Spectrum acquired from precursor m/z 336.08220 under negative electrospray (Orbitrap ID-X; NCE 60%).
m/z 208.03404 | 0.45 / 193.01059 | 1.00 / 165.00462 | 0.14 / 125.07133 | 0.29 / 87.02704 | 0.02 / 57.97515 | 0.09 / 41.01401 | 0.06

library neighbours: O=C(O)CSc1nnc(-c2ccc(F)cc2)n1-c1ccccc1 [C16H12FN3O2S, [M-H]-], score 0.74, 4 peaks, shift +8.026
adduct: [M-H]-
candidate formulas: C15H16FN3O3S (-0.5 ppm), C11H19ClF3NO5 (-2.7 ppm), C17H17ClFNO3 (+4.1 ppm); 42 CHNOPSFCl formulas within 5 ppm
formula: C15H16FN3O3S
smiles: O=C(O)CSc1nnc(-c2ccc(F)cc2)n1CC1CCCO1
